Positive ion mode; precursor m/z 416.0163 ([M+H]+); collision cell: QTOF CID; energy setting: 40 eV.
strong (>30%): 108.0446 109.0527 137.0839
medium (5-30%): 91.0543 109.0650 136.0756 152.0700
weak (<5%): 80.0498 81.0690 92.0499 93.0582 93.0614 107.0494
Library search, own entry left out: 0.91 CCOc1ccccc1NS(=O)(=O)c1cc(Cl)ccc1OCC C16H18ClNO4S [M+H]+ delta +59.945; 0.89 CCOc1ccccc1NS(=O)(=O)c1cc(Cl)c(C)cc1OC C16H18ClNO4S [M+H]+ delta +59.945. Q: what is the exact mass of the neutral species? 415.0089. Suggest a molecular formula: C16H18BrNO5S. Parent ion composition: C16H19BrNO5S+. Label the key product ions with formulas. 137.0839 C8H11NO+, 109.0527 C6H7NO+, 108.0446 C6H6NO+. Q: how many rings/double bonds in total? 8. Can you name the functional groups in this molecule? methoxy; aniline nitrogen; sulfonamide; benzene ring; aryl bromide. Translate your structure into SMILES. CCOc1ccccc1NS(=O)(=O)c1cc(OC)c(Br)cc1OC.
